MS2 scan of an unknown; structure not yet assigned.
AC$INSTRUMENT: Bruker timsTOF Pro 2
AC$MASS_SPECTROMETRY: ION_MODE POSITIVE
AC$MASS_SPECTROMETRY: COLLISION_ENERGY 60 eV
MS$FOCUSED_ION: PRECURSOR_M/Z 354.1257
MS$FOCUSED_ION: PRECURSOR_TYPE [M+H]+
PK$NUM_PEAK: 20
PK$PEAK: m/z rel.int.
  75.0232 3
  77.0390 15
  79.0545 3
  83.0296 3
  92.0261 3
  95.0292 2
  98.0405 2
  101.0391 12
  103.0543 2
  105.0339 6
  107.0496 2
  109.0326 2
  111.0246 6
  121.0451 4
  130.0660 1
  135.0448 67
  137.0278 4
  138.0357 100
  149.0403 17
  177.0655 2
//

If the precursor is [M+H]+, then M = 354.1257 - 1.0073 = 353.1184 Da.
Accurate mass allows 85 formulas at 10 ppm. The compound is C19H16FN3O3 (+2.4 ppm, 13 rings plus double bonds).
Key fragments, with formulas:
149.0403 C9H6FO+, loss of C10H11N3O2
138.0357 C7H5FNO+, loss of C12H12N2O2
105.0339 C7H5O+, loss of C12H12FN3O2
101.0391 C8H5+, loss of C11H12FN3O3
77.0390 C6H5+, loss of C13H12FN3O3; phenyl
For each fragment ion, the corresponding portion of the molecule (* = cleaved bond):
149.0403 *c1cc(F)ccc1OCC#C
105.0339 *c1ccccc1OC
77.0390 *c1ccccc1*
This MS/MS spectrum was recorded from O(C)c1ccccc1-c1nnc(CNc2cc(F)ccc2OCC#C)o1, which has the formula C19H16FN3O3.
